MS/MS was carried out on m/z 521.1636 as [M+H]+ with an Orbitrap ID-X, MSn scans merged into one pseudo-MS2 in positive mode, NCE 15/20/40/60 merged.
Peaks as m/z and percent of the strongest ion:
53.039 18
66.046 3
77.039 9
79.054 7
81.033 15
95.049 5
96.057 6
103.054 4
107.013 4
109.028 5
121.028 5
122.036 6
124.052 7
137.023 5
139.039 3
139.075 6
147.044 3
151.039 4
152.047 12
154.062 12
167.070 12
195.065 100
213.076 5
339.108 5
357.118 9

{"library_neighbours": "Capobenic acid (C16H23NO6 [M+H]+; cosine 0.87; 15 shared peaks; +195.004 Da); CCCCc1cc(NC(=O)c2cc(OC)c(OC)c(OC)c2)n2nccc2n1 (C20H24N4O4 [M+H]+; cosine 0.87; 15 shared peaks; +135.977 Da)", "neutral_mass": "520.1581", "formula": "C25H28O12", "smiles": "COc1cc(C(=O)OCC2OC(Oc3ccccc3C=CC(=O)O)C(O)C(O)C2O)cc(OC)c1OC"}
